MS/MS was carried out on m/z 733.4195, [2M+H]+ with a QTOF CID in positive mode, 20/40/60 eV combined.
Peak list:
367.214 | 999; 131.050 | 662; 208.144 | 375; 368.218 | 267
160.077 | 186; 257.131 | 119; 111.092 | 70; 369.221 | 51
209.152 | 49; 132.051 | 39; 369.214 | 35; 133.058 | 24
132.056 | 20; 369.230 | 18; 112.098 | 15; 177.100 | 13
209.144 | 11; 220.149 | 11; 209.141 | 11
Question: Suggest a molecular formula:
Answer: C21H26N4O2
Question: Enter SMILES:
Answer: Cc1nn(C)c(C)c1C1C(CNCc2cc3ccccc3o2)CC(=O)N1C
